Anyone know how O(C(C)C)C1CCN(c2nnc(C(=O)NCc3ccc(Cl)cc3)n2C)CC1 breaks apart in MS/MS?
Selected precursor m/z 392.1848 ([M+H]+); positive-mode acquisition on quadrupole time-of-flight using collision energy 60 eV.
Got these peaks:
Peak m/z  int       assignment
82.040    8         C3H4N3+
83.061    4
89.039    4         C7H5+
109.077   3
110.071   3
111.067   100       C4H7N4+
125.016   77        C7H6Cl+
137.083   29
165.115   5
278.081   45        C12H13ClN5O+
304.096   10        C14H15ClN5O+
